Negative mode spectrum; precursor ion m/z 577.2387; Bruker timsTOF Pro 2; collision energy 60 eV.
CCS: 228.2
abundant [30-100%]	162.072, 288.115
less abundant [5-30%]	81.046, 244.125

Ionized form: [2M-H]-. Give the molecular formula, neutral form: C15H16FN3O2. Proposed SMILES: Cn1ccnc1CN1CC(C(=O)O)Cc2cc(F)ccc21.
